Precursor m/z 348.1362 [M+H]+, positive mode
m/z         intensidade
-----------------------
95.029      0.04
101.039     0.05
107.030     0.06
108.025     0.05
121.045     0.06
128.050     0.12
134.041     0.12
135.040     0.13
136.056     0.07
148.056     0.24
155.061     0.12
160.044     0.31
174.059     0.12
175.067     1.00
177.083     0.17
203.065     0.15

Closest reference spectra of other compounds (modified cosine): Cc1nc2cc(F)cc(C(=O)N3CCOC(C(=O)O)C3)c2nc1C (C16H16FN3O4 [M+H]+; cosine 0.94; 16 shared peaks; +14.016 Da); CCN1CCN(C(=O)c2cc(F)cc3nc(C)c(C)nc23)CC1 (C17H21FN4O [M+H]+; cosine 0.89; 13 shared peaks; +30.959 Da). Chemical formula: C17H18FN3O4. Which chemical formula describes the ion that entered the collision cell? C17H19FN3O4+. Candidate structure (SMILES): Cc1nc2cc(F)cc(C(=O)N3CCOC(CC(=O)O)C3)c2nc1C. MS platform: Bruker timsTOF Pro 2. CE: 60 eV. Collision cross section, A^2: 176.2.
